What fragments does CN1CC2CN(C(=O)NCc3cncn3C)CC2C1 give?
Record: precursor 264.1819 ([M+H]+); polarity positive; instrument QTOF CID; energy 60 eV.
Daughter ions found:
(95.0613,1000)
(138.0671,401)
(83.0598,344)
(68.0499,168)
(81.0453,78)
(77.0400,42)
(82.0663,36)
Ion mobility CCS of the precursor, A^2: 154.8
